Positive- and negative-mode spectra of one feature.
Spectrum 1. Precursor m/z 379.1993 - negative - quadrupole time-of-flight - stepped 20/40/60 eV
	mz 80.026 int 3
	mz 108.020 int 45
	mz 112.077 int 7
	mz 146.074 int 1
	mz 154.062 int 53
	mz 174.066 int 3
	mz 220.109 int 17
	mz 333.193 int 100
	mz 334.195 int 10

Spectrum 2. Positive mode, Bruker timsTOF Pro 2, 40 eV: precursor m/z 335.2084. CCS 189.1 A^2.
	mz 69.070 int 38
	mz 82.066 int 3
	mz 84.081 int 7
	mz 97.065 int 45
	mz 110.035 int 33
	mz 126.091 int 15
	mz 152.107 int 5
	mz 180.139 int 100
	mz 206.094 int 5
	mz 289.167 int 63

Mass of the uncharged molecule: 334.2011 from 379.1993 as [M+HCOO]-, 334.2011 from 335.2084 as [M+H]+.
What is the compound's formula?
C17H26N4O3
Give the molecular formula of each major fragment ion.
from the [M+H]+ precursor, 289.167 C15H21N4O2+; 180.139 C11H18NO+; 110.035 C4H4N3O+; 97.065 C6H9O+; 69.070 C5H9+
Propose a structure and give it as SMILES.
CCOC(=O)c1ncn(C2CCN(C(=O)C3(C)CCC3)CC2)c1N
